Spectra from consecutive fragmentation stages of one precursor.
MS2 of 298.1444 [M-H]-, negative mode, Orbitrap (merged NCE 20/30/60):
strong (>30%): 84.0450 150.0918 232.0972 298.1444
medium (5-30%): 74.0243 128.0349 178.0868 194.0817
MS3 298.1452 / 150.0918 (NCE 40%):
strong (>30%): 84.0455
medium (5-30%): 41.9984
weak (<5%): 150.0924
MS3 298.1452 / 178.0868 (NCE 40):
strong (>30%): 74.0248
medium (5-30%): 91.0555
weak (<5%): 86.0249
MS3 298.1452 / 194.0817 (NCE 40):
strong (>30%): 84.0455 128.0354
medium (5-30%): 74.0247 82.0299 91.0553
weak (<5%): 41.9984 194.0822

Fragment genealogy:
C18H20NO3-, minus C9H8O2 gives C9H12NO-
C18H20NO3-, minus C8H8O gives C10H12NO2-
C18H20NO3-, minus C8H8 gives C10H12NO3-
Candidate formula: C18H21NO3
Tentative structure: O=C(O)CN(CCc1ccccc1)C(=O)C1CC2C=CC1C2
Name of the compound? 2-(1-{bicyclo[2.2.1]hept-5-en-2-yl}-N-(2-phenylethyl)formamido)acetic acid
